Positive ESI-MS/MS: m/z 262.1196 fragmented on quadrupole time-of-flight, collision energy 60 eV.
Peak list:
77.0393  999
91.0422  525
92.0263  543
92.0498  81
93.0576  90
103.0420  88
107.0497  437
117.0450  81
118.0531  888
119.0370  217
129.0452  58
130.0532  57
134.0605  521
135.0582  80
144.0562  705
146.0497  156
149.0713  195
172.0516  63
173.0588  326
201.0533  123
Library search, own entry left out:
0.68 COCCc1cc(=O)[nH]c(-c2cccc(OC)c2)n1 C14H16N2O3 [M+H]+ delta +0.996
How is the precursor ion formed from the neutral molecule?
[M+H]+
Computed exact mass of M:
261.1113
Give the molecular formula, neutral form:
C13H15N3O3
Determine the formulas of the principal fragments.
144.0562 C8H6N3+; 92.0263 C4H2N3+; 77.0393 C6H5+
Any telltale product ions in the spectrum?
77.0393 = phenyl
Report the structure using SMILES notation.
CCOC(=O)c1ncn(-c2ccc(OC)cc2)c1N
